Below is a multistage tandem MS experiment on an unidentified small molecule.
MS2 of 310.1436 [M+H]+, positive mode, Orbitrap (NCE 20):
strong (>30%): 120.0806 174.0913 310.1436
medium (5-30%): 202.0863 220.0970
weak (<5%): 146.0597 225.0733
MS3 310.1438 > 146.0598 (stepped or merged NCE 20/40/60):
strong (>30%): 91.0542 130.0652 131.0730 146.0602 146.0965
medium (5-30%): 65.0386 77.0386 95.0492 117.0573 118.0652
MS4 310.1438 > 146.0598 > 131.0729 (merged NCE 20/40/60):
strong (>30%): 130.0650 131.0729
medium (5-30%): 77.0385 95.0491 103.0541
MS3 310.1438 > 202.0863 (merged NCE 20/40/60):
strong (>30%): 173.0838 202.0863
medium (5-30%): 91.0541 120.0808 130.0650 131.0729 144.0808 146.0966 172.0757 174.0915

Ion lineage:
C19H20NO3+ -(C10H12O2)-> C9H8NO+
C19H20NO3+ -(C7H8O)-> C12H12NO2+
{"formula": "C19H19NO3", "smiles": "Cc1ccc(OC(=O)C2CC(=O)N(c3ccc(C)cc3)C2)cc1"}
